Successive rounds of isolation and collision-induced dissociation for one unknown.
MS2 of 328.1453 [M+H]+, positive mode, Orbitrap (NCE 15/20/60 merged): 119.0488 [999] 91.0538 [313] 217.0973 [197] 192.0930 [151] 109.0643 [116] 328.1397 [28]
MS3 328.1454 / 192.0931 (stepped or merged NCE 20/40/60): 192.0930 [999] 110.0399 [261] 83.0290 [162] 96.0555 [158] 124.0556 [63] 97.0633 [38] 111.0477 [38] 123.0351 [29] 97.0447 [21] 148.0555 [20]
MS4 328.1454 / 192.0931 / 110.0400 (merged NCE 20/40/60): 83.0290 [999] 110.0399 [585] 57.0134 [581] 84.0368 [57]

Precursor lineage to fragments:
C18H19FN3O2+, minus C8H8O2 gives C10H11FN3+, minus C4H6N2 gives C6H5FN+
formula	C18H18FN3O2
name	N-(4-fluorophenyl)-3-[(2-methylbenzoyl)hydrazono]butanamide
smiles	CC(CC(=O)Nc1ccc(F)cc1)=NNC(=O)c1ccccc1C
